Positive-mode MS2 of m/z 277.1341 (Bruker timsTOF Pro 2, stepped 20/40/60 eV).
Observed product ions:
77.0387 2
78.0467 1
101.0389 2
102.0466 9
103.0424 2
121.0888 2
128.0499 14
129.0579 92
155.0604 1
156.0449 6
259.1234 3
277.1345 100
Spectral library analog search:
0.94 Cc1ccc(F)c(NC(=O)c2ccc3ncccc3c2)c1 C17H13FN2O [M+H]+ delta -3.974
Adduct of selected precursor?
[M+H]+
What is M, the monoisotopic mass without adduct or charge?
276.1263
Formulas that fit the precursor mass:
C18H16N2O (+2.0 ppm), C7H19ClF2N6O (-3.2 ppm), C12H18F2N2O3 (-6.2 ppm), C14H22ClFO2 (-8.7 ppm); 20 CHNOPSFCl formulas within 10 ppm
Formula:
C18H16N2O
Main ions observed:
129.0579 C9H7N+, 128.0499 C9H6N+, 102.0466 C8H6+
Notable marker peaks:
77.0387 = phenyl
Best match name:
N-(2,5-dimethylphenyl)quinoline-6-carboxamide
Tentative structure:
N(C(=O)c1ccc2ncccc2c1)c1cc(C)ccc1C
